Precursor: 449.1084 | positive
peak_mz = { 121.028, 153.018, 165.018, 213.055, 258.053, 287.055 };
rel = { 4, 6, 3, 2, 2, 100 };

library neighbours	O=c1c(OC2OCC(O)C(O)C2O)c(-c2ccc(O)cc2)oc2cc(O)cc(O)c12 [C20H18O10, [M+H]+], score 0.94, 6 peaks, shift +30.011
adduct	[M+H]+
neutral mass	448.1006
formula	C21H20O11
fragments	287.055 C15H11O6+; 165.018 C8H5O4+; 153.018 C7H5O4+
diagnostic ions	153.018 = flavonoid A-ring RDA ion (1,3A+)
smiles	O=c1c(O)c(-c2ccc(O)cc2)oc2cc(OC3OC(CO)C(O)C(O)C3O)cc(O)c12
instrument	Orbitrap ID-X
collision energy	NCE 60
